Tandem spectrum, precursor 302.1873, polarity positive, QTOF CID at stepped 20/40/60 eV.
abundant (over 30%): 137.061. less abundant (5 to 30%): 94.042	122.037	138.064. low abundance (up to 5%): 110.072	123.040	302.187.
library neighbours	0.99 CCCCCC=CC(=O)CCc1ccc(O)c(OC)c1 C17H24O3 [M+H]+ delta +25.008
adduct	[M+H]+
formula	C17H23N3O2
smiles	COc1ccc(CNc2cnn(C3CCCC3)c2C)cc1O
